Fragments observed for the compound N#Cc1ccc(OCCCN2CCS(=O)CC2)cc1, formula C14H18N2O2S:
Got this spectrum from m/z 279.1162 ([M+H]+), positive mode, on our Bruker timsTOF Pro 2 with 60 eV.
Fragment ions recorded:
- Major (above 30% of base peak): 102.0348, 77.0068
- Moderate (5-30%): 132.0447, 130.0406, 120.0454, 104.0507, 77.0398, 75.0258
CCS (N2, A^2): 171.0
